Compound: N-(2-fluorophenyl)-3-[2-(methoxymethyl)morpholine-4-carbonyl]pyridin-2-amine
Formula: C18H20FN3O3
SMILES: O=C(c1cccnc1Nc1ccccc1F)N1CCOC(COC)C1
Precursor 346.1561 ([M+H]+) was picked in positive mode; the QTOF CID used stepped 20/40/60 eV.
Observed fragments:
132.1024 3
140.0502 8
167.0611 12
186.0594 3
187.0673 3
195.0566 5
215.0624 100
346.1568 41
Collision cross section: 181.7
